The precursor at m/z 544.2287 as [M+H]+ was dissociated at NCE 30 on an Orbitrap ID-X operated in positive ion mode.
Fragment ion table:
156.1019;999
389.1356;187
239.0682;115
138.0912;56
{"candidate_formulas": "C28H31F6NO3 (+1.1 ppm), C16H41Cl2FN9O2PS (+2.1 ppm), C25H38FN3O5S2 (-4.2 ppm), C21H35ClN9O4P (-4.4 ppm); 187 CHNOPSFCl formulas within 5 ppm", "formula": "C28H31F6NO3", "precursor_ion": "C28H32F6NO3+", "name": "Autotaxin modulator 1", "smiles": "CC(c1ccc2ccc(OC3CCC(C(F)(F)F)CC3)c(C(F)(F)F)c2c1)N1C2CCC1CC(C(=O)O)C2"}
